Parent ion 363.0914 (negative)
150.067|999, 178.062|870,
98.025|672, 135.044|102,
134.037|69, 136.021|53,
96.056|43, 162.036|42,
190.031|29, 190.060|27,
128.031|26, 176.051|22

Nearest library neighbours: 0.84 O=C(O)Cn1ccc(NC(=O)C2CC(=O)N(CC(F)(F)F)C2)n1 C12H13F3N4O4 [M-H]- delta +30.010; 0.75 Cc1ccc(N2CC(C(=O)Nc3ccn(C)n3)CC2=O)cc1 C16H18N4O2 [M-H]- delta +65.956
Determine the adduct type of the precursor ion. [M-H]-
Write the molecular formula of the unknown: C16H14F2N4O4
Label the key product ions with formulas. 178.062 C8H8N3O2-; 150.067 C7H8N3O-; 136.021 C7H3FNO-; 98.025 C4H4NO2-; 96.056 C4H6N3-
Structure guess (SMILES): O=C(O)Cn1ccc(NC(=O)C2CC(=O)N(c3ccc(F)cc3F)C2)n1
MS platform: Bruker timsTOF Pro 2
Collision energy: 40 eV
CCS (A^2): 177.8
